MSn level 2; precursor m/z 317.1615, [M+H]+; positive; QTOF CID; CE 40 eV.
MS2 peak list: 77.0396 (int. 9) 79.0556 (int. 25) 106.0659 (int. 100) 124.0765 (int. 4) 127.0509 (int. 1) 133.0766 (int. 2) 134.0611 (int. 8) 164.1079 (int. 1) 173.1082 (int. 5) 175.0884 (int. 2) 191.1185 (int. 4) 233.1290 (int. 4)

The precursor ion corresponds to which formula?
C16H21N4O3+
Identify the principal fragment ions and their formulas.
233.1290 C13H17N2O2+; 191.1185 C11H15N2O+; 173.1082 C11H13N2+; 134.0611 C8H8NO+; 106.0659 C7H8N+; 77.0396 C6H5+
Loss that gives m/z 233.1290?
C3H4N2O
Which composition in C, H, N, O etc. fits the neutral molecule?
C16H20N4O3
Please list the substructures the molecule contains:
amide, pyridine, morpholine
Structure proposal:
CCc1cccc(C(=O)N2CC(C)OC(c3nnc(C)o3)C2)n1
Structure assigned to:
(2R,6R)-4-(6-ethylpyridine-2-carbonyl)-2-methyl-6-(5-methyl-1,3,4-oxadiazol-2-yl)morpholine
